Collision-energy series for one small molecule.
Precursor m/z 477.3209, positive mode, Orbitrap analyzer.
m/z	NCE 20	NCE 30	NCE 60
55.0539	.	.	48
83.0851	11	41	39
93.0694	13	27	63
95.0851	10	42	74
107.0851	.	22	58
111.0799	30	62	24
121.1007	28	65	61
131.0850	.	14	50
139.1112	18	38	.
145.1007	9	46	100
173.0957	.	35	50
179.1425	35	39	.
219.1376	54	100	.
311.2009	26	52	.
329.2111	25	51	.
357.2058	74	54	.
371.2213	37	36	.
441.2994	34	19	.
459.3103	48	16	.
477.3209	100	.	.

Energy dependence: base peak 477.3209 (C28H45O6+) at low CE -> 145.1007 (C11H13+) at high CE.
Which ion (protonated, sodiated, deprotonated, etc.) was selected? [M+H]+. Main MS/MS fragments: 459.3103 C28H43O5+, 441.2994 C28H41O4+, 371.2213 C23H31O4+, 357.2058 C22H29O4+, 329.2111 C21H29O3+, 311.2009 C21H27O2+, 219.1376 C14H19O2+, 179.1425 C12H19O+. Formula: C28H44O6. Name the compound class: Bile acids, alcohols and derivatives. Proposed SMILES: C=C(CC(O)C(C)(O)C1CCC2(O)C3=CC(=O)C4CC(O)C(O)CC4(C)C3CCC12C)C(C)C. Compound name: Ergosta-7,24(28)-dien-6-one, 2,3,14,20,22-pentahydroxy-, (2beta,3beta,5beta,22R)-. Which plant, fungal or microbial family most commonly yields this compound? Polyporaceae.
